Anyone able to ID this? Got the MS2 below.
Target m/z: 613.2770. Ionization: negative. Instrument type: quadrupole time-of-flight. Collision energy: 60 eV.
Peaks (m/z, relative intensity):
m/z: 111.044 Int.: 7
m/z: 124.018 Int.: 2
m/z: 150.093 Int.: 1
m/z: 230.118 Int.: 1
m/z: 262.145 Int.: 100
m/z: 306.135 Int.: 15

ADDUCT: [2M-H]-
FRAGMENTS: 306.135 C16H20NO5-, 262.145 C15H20NO3-, 111.044 C6H7O2-
FORMULA: C16H21NO5
RDBE: 7
GROUPS: carboxylic acid; amide; methoxy; pyrrolidine; furan
SMILES: COCc1ccc(C(=O)N2C(C(=O)O)CC3CCCCC32)o1
